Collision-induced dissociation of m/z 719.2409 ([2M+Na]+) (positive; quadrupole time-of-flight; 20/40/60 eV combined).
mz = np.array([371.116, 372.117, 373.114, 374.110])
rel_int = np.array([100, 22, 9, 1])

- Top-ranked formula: C16H20N4O3S
- What's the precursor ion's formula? C32H40N8NaO6S2+
